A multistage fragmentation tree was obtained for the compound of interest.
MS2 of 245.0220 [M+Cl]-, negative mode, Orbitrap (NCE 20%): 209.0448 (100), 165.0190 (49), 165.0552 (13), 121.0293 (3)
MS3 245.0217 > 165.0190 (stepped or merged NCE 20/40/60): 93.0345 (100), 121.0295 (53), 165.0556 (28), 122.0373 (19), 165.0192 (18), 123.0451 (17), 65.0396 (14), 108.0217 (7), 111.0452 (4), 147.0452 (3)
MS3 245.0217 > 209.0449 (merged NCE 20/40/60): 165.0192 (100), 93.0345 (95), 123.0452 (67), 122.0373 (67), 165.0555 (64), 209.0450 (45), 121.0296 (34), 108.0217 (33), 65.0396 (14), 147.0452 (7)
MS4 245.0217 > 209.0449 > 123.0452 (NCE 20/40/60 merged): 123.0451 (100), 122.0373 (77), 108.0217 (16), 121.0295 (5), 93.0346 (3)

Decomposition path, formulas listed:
C10H10ClO5- -(C2H5ClO)-> C8H5O4-
C10H10ClO5- -(ClH)-> C10H9O5- -(C3H2O3)-> C7H7O2-
{"formula": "C10H10O5", "class": "Benzene and substituted derivatives / Benzoic acids and derivatives", "smiles": "CC1OC(=O)c2c(O)ccc(O)c2C1O", "reported_from": "Paraconiothyrium sporulosum"}
